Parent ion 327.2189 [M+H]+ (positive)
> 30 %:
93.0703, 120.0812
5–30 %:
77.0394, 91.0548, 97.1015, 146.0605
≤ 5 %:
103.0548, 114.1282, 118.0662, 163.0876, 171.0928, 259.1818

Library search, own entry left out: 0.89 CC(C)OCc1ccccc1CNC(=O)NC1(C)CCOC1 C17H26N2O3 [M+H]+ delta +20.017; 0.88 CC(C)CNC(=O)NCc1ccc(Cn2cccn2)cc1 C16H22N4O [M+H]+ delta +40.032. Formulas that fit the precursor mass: C17H31N2O2P (-2.1 ppm), C19H26N4O (+2.9 ppm), C15H31FO6 (+3.5 ppm), C14H32FN2O3P (-5.6 ppm); 19 CHNOPSFCl formulas within 10 ppm. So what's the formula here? C19H26N4O. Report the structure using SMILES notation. CC1(C)CCCC1NC(=O)NCc1ccc(Cn2cccn2)cc1. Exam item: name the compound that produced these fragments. 3-(2,2-dimethylcyclopentyl)-1-({4-[(1H-pyrazol-1-yl)methyl]phenyl}methyl)urea. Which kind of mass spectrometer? Bruker timsTOF Pro 2. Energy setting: 40 eV. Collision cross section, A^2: 180.7.
